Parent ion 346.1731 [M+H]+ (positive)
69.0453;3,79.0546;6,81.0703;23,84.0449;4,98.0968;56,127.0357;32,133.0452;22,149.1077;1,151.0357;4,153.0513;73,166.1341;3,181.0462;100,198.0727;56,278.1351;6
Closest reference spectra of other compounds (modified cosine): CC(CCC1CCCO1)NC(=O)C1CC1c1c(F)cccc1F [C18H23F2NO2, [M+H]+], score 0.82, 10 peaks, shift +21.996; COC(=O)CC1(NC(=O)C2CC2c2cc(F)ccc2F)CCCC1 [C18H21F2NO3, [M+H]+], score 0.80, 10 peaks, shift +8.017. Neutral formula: C19H21F2N3O. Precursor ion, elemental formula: C19H22F2N3O+. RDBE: 10. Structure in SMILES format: c1cnn(C2CCCCC2NC(=O)C2CC2c2c(F)cccc2F)c1. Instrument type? Bruker timsTOF Pro 2. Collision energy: 40 eV. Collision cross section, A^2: 181.2.
